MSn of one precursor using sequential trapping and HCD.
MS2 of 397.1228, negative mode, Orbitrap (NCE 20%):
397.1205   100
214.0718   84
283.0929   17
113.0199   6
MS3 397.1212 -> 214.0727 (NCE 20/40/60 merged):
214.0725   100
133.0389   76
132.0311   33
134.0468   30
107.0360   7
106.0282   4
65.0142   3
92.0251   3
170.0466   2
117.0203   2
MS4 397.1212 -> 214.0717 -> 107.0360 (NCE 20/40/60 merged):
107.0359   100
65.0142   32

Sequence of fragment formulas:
C19H15F2N6O2- -(C9H7F2NO)-> C10H8N5O-
Precursor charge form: [M-H]-. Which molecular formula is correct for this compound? C19H16F2N6O2. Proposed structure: c1nn(CCNC(=O)c2ccc(F)cc2F)c2ncnc(NCc3ccco3)c12.
